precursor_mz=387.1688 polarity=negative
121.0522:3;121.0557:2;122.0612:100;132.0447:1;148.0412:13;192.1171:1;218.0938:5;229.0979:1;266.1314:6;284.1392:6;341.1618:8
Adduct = [M+HCOO]-
Candidate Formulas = C15H23FN4O4 (+0.8 ppm), C13H28FN2O5P (-4.1 ppm), C18H22N4O3 (+4.1 ppm), C10H21F3N8O2 (-9.8 ppm); 47 CHNOPSFCl formulas within 10 ppm
Formula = C18H22N4O3
Fragments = 341.1618 C18H21N4O3-; 284.1392 C16H18N3O2-; 266.1314 C16H16N3O-; 148.0412 C8H6NO2-; 122.0612 C7H8NO-
Groups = amide; lactam; phenol; benzene ring; pyrazole
Smiles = Cc1ccc(O)c(NC(=O)C2CCC(=O)N(C)C2c2cnn(C)c2)c1
Instrument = Bruker timsTOF Pro 2
Collision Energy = 40 eV
Ccs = 204.2
